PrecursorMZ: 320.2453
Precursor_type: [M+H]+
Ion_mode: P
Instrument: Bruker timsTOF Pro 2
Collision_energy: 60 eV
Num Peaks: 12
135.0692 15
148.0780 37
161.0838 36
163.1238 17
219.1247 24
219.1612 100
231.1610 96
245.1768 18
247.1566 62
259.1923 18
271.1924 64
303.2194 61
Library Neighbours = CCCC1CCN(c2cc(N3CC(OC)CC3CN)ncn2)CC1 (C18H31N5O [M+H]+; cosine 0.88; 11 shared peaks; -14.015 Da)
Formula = C17H29N5O
Fragments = 303.2194 C17H27N4O+; 271.1924 C16H23N4+; 247.1566 C13H19N4O+; 231.1610 C13H19N4+; 219.1612 C12H19N4+
Smiles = COC1CC(CN)N(c2cc(N3CCC(C)(C)CC3)ncn2)C1
